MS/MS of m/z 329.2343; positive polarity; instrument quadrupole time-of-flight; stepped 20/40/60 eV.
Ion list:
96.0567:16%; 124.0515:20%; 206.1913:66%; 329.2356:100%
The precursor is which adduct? [M+H]+
MolecularFormula: C19H28N4O
Can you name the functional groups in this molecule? amide, piperidine
Can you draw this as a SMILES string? O=C(CCc1nnc[nH]1)N1CCC2(CC1)C1CC3CC(C1)CC2C3
